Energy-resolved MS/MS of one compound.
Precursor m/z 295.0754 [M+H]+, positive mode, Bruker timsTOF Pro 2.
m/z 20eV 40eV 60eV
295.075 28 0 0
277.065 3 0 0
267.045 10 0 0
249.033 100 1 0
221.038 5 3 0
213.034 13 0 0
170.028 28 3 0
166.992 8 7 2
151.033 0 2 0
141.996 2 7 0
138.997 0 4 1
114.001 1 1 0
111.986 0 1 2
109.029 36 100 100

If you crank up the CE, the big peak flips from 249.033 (C11H9N2O3S+) to 109.029 (C6H5O2+).
fragments: 267.045 C11H11N2O4S+, 249.033 C11H9N2O3S+, 213.034 C8H9N2O3S+, 170.028 C7H8NO2S+, 109.029 C6H5O2+
formula: C13H14N2O4S
smiles: CCOC(=O)c1csc(CNC(=O)c2ccc(C)o2)n1
